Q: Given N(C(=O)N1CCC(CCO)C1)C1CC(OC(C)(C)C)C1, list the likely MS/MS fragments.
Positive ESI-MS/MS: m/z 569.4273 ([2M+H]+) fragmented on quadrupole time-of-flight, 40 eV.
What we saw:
strong (>30%): 285.218
medium (5-30%): 116.108
weak (<5%): 142.087 229.155
